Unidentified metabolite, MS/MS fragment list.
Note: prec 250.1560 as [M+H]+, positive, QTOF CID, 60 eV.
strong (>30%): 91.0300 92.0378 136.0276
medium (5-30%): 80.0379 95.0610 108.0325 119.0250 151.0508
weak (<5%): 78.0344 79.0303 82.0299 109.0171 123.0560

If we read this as [M+H]+, the neutral should be 250.1560 - 1.0073 = 249.1487 Da.
How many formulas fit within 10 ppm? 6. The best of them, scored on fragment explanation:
C10H20FN3O3 -0.6 ppm, 1%
C11H24NO3P -2.6 ppm, 0%
C13H19N3O2 +4.0 ppm, 77%
C8H20ClN7 +7.4 ppm, 5%
C13H19N3O2 explains the most fragment signal, so it is taken as the formula (+4.0 ppm, 6 rings plus double bonds).
With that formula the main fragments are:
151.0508 C7H7N2O2+, loss of C6H13N
136.0276 C6H4N2O2+, loss of C7H16N
119.0250 C6H3N2O+, loss of C7H17NO
108.0325 C5H4N2O+, loss of C8H16NO
92.0378 C5H4N2+, loss of C8H16NO2
91.0300 C5H3N2+, loss of C8H17NO2
80.0379 C4H4N2+, loss of C9H16NO2
Fragment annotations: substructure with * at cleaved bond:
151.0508 *C(=O)Nc1cccnc1OC
136.0276 *Oc1ncccc1NC(*)=O
119.0250 *C(=O)Nc1cccnc1*
108.0325 *Nc1cccnc1O*
Formula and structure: C13H19N3O2; COc1ncccc1NC(=O)N1CCC(C)CC1
